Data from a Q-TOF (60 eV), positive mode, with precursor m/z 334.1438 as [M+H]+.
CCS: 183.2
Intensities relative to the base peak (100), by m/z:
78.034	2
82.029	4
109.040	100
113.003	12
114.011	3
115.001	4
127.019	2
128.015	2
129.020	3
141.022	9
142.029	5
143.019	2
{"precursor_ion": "C16H21ClN5O+", "fragments": "141.022 C6H6ClN2+; 109.040 C5H5N2O+; 82.029 C4H4NO+", "formula": "C16H20ClN5O", "rdbe": "9", "groups": "amide; aniline nitrogen; pyridine; piperidine; pyrazole; aryl chloride", "smiles": "Cn1cc(C(=O)NCC2CCN(c3ccncc3Cl)CC2)cn1"}
